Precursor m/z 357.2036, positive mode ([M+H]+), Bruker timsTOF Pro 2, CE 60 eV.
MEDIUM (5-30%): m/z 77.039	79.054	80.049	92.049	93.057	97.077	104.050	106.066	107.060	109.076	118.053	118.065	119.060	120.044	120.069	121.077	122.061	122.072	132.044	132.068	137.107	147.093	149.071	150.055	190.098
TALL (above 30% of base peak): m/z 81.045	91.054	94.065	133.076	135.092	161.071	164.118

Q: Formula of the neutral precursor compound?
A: C18H24N6O2
Q: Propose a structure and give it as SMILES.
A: Cc1c(C2C(C(=O)N(C)Cc3cc[nH]n3)CC(=O)N2C2CC2)cnn1C
